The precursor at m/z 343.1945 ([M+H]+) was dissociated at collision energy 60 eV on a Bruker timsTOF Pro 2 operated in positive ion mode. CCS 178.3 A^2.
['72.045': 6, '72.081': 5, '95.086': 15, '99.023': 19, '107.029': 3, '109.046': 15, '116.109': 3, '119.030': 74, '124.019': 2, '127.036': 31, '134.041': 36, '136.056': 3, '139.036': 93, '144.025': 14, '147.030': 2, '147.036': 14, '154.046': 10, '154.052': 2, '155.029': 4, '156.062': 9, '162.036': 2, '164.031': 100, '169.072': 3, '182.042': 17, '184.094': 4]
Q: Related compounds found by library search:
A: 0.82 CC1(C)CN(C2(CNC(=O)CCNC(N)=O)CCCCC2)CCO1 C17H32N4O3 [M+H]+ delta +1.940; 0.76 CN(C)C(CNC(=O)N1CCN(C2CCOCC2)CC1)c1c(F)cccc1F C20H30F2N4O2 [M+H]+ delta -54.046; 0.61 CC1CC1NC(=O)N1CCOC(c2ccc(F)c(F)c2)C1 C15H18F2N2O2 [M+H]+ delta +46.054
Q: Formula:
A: C16H24F2N4O2
Q: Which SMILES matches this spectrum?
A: CC(NC(=O)NCC(c1c(F)cccc1F)N(C)C)C(=O)N(C)C
